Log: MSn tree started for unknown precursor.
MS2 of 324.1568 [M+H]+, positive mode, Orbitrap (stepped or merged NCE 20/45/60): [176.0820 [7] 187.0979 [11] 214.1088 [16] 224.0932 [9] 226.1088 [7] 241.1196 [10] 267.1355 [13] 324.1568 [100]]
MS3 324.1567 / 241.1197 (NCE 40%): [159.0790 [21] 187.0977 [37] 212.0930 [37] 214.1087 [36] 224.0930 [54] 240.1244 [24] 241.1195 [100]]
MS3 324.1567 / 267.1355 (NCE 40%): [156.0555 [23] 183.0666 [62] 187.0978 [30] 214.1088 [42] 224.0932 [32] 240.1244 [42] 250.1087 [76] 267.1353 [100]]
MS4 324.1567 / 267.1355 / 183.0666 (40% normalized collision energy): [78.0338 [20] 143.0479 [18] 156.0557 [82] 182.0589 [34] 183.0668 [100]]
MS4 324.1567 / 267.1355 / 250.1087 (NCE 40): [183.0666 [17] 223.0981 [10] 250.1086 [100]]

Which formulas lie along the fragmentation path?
C16H18N7O+, minus C4H5NO gives C12H13N6+
C16H18N7O+, minus C2H3NO gives C14H15N6+, minus H3N gives C14H12N5+
Q: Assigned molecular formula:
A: C16H17N7O
Q: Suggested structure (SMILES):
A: O=C1NCCC1n1cc(Nc2nccn3nc(C4CC4)cc23)cn1
